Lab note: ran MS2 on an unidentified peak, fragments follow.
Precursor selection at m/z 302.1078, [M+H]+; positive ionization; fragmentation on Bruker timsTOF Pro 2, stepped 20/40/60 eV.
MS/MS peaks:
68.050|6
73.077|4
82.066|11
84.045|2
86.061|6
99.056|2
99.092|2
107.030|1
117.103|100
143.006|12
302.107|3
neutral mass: 301.0993
precursor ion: C13H18ClFN3O2+
formula: C13H17ClFN3O2
groups: alcohol, secondary amine, urea, benzene ring, pyrrolidine, aryl fluoride, aryl chloride
smiles: CN(C(=O)NCc1c(F)cccc1Cl)C1CNCC1O
name: 1-[(2-chloro-6-fluorophenyl)methyl]-3-[(3S,4S)-4-hydroxypyrrolidin-3-yl]-3-methylurea
